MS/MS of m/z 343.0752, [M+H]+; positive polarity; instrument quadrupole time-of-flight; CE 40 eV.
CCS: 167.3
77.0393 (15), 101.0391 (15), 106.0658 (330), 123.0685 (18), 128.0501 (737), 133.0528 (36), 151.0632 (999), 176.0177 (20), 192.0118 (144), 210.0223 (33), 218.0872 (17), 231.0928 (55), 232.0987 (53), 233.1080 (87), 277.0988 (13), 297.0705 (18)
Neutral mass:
342.0674
What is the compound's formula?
C17H14N2O4S
What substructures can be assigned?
carboxylic acid, aniline nitrogen, sulfonamide, benzene ring, pyridine
Report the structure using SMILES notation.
O=C(O)Cc1cccc(NS(=O)(=O)c2cccc3cccnc23)c1
